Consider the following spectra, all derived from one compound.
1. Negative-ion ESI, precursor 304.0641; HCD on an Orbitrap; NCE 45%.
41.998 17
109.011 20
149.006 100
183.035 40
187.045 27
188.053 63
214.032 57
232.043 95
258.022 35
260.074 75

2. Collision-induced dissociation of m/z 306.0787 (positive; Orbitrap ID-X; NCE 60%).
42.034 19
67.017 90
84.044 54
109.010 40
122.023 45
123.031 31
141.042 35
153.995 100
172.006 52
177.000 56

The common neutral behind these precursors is 305.0714 from 304.0641 as [M-H]-, 305.0714 from 306.0787 as [M+H]+.
Formula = C15H15NO4S
Fragments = from the [M+H]+ precursor, 172.006 C6H6NO3S+; 153.995 C6H4NO2S+; 141.042 C6H7NO3+; 122.023 C6H4NO2+; 109.010 C6H5S+
Smiles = CCOC(=O)c1c(C)[nH]c(=O)c(Sc2ccccc2)c1O
